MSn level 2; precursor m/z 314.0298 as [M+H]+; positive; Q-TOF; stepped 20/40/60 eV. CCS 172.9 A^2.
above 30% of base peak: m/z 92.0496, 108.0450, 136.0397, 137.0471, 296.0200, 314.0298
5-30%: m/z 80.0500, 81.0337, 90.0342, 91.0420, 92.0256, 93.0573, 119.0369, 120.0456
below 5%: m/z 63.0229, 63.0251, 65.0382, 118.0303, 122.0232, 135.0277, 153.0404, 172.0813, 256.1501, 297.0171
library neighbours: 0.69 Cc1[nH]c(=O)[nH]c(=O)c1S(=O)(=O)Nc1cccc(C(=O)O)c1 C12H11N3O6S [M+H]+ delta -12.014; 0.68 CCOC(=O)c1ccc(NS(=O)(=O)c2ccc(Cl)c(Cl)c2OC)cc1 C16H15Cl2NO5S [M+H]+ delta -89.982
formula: C13H9F2NO4S
rdbe: 9
name: 4-(3,5-difluorobenzenesulfonamido)benzoic acid
smiles: O=C(O)c1ccc(NS(=O)(=O)c2cc(F)cc(F)c2)cc1
